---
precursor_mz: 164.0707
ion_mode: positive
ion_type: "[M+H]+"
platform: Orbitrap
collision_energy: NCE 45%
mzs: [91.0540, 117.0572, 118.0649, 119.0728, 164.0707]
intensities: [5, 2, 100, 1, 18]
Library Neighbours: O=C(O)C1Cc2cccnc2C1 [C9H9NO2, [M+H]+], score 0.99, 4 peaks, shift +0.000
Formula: C9H9NO2
Groups: carboxylic acid, pyridine
Smiles: O=C(O)C1Cc2ccncc2C1
